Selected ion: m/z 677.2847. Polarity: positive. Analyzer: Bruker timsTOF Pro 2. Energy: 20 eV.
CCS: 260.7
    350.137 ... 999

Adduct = [2M+Na]+
Neutral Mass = 327.1471
Formula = C19H21NO4
Precursor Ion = C38H42N2NaO8+
Fragments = 350.137 C19H21NNaO4+
